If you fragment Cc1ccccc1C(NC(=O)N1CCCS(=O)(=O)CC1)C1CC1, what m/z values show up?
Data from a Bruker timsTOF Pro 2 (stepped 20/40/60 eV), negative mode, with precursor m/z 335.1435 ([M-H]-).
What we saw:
(148.0434,100.0)(C5H10NO2S-) (149.0656,3.0) (151.0042,8.0) (263.0722,17.2) (335.1408,10.2)(C17H23N2O3S-)
CCS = 189.0
